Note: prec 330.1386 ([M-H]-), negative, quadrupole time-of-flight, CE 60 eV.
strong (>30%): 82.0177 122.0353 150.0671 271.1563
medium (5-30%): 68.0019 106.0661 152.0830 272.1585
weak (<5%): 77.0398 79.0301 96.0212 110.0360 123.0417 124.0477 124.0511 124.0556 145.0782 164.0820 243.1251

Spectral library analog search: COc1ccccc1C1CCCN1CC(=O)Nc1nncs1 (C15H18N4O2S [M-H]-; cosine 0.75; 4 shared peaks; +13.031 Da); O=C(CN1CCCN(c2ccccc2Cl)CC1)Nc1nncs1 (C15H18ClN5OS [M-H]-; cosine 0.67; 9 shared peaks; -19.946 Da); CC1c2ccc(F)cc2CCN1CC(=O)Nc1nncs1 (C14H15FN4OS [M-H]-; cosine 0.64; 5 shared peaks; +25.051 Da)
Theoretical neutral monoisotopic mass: 331.1467
Formulas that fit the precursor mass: C16H21N5OS (-2.4 ppm), C17H22N3O2P (+2.8 ppm), C11H18F5N5O (+8.2 ppm); 44 CHNOPSFCl formulas within 10 ppm
Molecular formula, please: C16H21N5OS
Which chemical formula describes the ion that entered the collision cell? C16H20N5OS-
Identify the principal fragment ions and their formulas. 106.0661 C7H8N-; 79.0301 C4H3N2-; 68.0019 C2N2O-
Output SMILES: CN(CC1CCCN1CC(=O)Nc1nncs1)c1ccccc1
